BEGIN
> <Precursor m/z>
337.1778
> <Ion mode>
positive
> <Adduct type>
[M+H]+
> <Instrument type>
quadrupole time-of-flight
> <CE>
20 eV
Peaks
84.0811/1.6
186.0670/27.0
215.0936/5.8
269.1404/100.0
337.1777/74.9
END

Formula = C18H20N6O
Smiles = Cc1cccc(-n2ncc(C(=O)N3CCCC(n4cccn4)C3)n2)c1
